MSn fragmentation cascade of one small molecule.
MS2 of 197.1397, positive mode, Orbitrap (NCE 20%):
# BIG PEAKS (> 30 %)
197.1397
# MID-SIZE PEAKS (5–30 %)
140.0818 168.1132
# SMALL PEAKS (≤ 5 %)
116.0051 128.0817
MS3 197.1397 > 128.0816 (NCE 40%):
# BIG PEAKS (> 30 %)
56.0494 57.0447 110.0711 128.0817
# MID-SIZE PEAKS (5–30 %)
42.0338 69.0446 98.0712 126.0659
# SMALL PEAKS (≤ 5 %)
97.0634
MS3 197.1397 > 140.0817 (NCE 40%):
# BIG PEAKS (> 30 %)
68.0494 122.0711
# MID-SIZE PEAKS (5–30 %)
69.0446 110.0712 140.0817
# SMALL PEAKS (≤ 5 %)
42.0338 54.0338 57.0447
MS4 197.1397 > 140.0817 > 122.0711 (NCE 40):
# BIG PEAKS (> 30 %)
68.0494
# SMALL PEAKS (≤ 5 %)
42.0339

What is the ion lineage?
C9H17N4O+ -(C4H7N)-> C5H10N3O+
C9H17N4O+ -(C3H7N)-> C6H10N3O+ -(H2O)-> C6H8N3+
Ionized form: [M+H]+
What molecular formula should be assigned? C9H16N4O
Propose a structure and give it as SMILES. Cn1c(CO)nnc1C1CCCNC1
